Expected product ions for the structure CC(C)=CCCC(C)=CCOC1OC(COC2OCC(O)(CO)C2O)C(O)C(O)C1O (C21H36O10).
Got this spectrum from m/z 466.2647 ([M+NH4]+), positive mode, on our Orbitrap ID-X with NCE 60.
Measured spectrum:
57.033, 92; 69.033, 229; 79.054, 90; 81.070, 1000; 85.028, 195; 87.044, 100; 95.085, 248; 97.028, 139
